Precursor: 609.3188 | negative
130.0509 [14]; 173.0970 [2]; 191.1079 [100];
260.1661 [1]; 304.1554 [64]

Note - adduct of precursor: [2M-H]-
Give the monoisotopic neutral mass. 305.1627
Chemical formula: C17H23NO4
What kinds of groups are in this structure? carboxylic acid, amide, benzene ring, morpholine
Structure, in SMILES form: Cc1ccc(CCCCC(=O)N2CCOCC2C(=O)O)cc1
Instrument: Bruker timsTOF Pro 2
Which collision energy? 40 eV
Collision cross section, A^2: 243.9
